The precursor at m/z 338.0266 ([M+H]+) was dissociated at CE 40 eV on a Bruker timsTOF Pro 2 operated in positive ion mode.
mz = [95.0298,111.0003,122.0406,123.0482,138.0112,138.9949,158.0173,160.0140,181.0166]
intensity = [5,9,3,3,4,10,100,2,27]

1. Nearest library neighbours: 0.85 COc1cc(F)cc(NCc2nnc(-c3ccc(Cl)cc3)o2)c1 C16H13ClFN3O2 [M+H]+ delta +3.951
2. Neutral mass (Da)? 337.0185
3. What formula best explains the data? C15H10Cl2FN3O
4. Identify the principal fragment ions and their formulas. 181.0166 C8H6ClN2O+; 158.0173 C7H6ClFN+; 95.0298 C6H4F+
5. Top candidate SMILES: Fc1ccc(NCc2nnc(-c3cccc(Cl)c3)o2)c(Cl)c1
6. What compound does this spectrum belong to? 2-chloro-N-{[5-(3-chlorophenyl)-1,3,4-oxadiazol-2-yl]methyl}-4-fluoroaniline
